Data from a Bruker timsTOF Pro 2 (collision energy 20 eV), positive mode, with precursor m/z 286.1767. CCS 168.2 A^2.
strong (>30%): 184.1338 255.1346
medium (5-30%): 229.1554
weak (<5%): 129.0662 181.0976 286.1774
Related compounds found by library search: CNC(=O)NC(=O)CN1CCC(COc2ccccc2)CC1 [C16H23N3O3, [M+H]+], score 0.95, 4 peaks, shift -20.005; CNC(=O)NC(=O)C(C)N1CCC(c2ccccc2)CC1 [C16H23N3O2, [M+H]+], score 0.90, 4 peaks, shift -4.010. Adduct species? [M+H]+. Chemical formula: C13H23N3O4. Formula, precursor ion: C13H24N3O4+. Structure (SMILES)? CCOC(=O)C1CCCN(C(C)C(=O)NC(=O)NC)C1. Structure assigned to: ethyl 1-{1-[(methylcarbamoyl)amino]-1-oxopropan-2-yl}piperidine-3-carboxylate.
